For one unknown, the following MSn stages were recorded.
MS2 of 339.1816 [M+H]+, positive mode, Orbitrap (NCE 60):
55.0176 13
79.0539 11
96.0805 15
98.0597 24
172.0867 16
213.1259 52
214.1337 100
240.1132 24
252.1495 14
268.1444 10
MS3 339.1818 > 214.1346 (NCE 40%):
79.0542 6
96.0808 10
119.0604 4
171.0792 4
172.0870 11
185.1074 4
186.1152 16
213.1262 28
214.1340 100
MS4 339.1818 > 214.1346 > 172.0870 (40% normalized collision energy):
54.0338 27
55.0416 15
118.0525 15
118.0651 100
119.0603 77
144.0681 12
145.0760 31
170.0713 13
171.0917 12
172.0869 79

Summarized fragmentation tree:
C19H23N4O2+ -(C6H7NO2)-> C13H16N3+ -(C3H6)-> C10H10N3+
Question: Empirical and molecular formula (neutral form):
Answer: C19H22N4O2
Question: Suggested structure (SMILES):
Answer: c1cc(-c2ncc3n2CCCC3)ccc1NC(=O)C1CCCC(=O)N1
